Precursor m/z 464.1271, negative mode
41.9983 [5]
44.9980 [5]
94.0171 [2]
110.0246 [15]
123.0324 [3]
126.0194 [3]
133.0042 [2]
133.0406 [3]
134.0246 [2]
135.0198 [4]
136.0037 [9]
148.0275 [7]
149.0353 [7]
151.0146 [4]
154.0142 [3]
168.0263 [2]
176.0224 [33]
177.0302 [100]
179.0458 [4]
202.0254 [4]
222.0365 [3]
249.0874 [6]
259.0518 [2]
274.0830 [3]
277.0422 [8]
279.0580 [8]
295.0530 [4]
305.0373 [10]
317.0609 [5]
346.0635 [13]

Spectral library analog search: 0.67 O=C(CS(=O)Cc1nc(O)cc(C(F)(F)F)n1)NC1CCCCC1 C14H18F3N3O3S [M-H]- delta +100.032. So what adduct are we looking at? [M+HCOO]-. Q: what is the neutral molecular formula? C20H19F2N3O5. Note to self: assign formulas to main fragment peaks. 177.0302 C8H5N2O3-; 149.0353 C7H5N2O2-; 148.0275 C7H4N2O2-; 136.0037 C6H2NO3-; 110.0246 C5H4NO2-. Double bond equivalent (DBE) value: 12. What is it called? Dolutegravir. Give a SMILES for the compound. CC1CCOC2Cn3cc(C(=O)NCc4ccc(F)cc4F)c(=O)c(O)c3C(=O)N12. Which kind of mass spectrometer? Orbitrap ID-X. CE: 60% (normalized).
